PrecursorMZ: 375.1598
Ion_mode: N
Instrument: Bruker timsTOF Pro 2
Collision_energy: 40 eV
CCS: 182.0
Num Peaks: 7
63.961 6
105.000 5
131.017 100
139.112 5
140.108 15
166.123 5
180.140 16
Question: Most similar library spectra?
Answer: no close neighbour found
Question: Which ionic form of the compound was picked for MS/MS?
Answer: [M+HCOO]-
Question: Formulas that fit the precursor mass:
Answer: C15H26N2O4S (+0.8 ppm), C12H27FN2O5S (-2.6 ppm), C13H29ClFN2O2P (-7.0 ppm), C15H23FN2O5 (+7.6 ppm); 45 CHNOPSFCl formulas within 10 ppm
Question: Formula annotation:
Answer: C15H26N2O4S
Question: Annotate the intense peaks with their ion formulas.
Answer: 180.140 C11H18NO-; 140.108 C8H14NO-; 131.017 C5H7O2S-; 105.000 C3H5O2S-; 63.961 O2S-
Question: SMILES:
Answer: CNC(=O)CC1CS(=O)(=O)CCN1C(=O)CC1(C)CCCC1
